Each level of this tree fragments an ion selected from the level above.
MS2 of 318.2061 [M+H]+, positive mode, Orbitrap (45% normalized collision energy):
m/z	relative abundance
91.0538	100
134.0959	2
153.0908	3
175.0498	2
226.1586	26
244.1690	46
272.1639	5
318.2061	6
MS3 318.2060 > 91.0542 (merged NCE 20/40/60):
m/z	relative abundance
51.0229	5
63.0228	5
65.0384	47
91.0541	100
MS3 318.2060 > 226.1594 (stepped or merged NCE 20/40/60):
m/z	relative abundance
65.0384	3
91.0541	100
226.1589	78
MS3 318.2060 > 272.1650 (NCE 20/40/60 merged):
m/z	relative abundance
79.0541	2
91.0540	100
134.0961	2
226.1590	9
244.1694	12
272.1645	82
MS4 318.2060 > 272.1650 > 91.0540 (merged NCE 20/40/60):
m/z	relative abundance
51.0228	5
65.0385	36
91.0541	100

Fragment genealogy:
C19H28NO3+ -(C12H21NO3)-> C7H7+
C19H28NO3+ -(C3H8O3)-> C16H20N+
C19H28NO3+ -(C2H6O)-> C17H22NO2+ -(C10H15NO2)-> C7H7+
- Assigned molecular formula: C19H27NO3
- SMILES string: CCOC(=O)C12CCC(O)CC1CCN(Cc1ccccc1)C2
- Title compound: ethyl 2-benzyl-6-hydroxyoctahydro-8a(1H)-isoquinolinecarboxylate
